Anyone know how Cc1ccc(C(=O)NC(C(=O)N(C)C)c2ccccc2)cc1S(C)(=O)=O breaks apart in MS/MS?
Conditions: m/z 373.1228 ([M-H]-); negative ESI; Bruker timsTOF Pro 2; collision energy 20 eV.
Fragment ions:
        MZ         RA annotation
--------------------------------
  284.0759          7 C16H14NO2S-
  327.1157         25 C18H19N2O2S-
  328.0656        100 C17H14NO4S-
  373.1227         27 C19H21N2O4S-
Collision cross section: 195.2
